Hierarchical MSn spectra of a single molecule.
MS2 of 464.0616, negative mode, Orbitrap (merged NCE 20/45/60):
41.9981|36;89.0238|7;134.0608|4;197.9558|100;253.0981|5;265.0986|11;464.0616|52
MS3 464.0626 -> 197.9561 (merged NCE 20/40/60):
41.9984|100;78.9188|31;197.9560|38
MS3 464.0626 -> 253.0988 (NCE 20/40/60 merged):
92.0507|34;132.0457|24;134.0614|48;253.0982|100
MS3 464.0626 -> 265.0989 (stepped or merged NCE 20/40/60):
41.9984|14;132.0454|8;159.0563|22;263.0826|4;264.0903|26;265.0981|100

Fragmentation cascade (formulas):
C23H19BrN3O3- -(C16H14N2O2)-> C7H5BrNO-
C23H19BrN3O3- -(C8H6BrNO)-> C15H13N2O2-
C23H19BrN3O3- -(C7H6BrNO)-> C16H13N2O2-
{"adduct": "[M-H]-", "formula": "C23H20BrN3O3", "smiles": "O=C(NCc1ccc(NC(=O)c2cc3c([nH]c2=O)CCC3)cc1)c1ccc(Br)cc1"}
